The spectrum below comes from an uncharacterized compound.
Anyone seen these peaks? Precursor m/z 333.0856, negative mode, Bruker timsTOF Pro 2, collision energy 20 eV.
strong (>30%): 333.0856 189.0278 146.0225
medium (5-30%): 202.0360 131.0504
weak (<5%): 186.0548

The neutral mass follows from [M-H]- as 333.0856 + 1.0073 = 334.0929 Da.
Formula: C17H13F3N2O2, -0.1 ppm, RDBE 11 (one of 90 candidates at 10 ppm).
Assign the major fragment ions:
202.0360 C8H5F3N2O-, loss of C9H7O
189.0278 C7H4F3N2O-, loss of C10H8O
146.0225 C6H3F3N-, loss of C11H9NO2
131.0504 C9H7O-, loss of C8H5F3N2O
Portions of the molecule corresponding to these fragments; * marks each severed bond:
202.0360 *CNC(=O)c1ccc(C(F)(F)F)nc1
189.0278 *NC(=O)c1ccc(C(F)(F)F)nc1
146.0225 *c1ccc(C(F)(F)F)nc1
131.0504 *Cc1cc2ccccc2o1
Formula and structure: C17H13F3N2O2; O=C(NCCc1cc2ccccc2o1)c1ccc(C(F)(F)F)nc1
